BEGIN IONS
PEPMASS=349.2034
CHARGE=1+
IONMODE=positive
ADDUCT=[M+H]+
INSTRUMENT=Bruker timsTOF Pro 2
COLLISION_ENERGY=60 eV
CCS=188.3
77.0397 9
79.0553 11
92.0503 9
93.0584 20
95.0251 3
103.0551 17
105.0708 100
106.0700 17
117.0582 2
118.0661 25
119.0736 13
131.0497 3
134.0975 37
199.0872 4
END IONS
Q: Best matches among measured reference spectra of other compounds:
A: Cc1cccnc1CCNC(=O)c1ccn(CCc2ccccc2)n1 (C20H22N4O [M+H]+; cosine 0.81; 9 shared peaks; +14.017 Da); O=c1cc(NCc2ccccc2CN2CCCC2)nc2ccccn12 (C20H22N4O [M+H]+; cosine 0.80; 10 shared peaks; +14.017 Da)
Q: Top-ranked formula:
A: C21H24N4O
Q: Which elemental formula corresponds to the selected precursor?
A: C21H25N4O+
Q: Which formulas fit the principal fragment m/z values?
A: 134.0975 C9H12N+, 119.0736 C8H9N+, 118.0661 C8H8N+, 105.0708 C8H9+, 103.0551 C8H7+
Q: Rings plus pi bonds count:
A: 12
Q: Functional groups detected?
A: amide; benzene ring; pyridine; pyrazole
Q: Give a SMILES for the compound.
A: c1cccc(C(C)(C)CNC(=O)c2ccn(CCc3ccccc3)n2)n1
